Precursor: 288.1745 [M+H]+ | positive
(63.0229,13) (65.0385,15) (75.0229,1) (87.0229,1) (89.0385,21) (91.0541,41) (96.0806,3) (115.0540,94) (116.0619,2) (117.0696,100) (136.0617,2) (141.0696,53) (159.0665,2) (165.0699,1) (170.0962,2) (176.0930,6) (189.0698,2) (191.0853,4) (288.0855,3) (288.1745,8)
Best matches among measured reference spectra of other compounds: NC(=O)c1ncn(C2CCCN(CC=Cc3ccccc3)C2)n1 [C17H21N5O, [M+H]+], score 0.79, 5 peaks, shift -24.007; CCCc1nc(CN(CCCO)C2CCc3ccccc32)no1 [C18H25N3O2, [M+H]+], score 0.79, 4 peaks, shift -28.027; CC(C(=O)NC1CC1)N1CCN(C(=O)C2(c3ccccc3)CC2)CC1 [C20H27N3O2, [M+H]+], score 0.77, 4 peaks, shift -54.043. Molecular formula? C21H21N. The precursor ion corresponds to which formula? C21H22N+. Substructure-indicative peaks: 91.0541 = benzyl/tropylium. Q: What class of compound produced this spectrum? Naphthalenes. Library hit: Naftifine. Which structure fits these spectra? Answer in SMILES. c1ccc(CN(C)CC=Cc2ccccc2)c2ccccc12. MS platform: Orbitrap ID-X, MSn scans merged into one pseudo-MS2. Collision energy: stepped or merged NCE 20/30/40/45/60.
